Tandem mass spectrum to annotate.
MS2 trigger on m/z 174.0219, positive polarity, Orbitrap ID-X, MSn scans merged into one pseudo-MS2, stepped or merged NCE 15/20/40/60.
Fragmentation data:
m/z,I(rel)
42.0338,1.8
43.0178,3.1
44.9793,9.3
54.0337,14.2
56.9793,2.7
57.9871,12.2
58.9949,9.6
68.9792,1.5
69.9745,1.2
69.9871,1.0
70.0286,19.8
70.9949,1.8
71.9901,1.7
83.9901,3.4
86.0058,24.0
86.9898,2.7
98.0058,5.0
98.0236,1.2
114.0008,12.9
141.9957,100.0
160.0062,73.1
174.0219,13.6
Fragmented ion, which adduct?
[M+H]+
Give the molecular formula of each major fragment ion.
160.0062 C5H6NO3S+, 141.9957 C5H4NO2S+, 86.0058 C3H4NS+
Formula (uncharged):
C6H7NO3S
Total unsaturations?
4
What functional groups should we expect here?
carboxylic acid, methoxy, thiazole
What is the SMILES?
c1nc(COC)sc1C(=O)O
